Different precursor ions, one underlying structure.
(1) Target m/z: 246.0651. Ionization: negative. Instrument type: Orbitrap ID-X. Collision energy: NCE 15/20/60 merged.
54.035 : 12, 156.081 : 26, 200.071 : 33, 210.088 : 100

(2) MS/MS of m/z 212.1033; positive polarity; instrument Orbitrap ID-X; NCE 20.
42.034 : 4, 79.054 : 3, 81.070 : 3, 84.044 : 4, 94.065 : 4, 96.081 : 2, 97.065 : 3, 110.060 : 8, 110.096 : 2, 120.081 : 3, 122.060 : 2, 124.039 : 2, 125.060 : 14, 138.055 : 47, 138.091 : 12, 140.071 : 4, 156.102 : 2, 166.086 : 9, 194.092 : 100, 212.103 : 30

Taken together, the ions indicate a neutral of 211.0957 from 246.0651 as [M+Cl]-; 211.0960 from 212.1033 as [M+H]+.
{"formula": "C9H13N3O3", "fragments": "from the [M+Cl]- precursor, 210.088 C9H12N3O3-", "smiles": "Cn1cc(C2OCCCC2C(=O)O)nn1"}
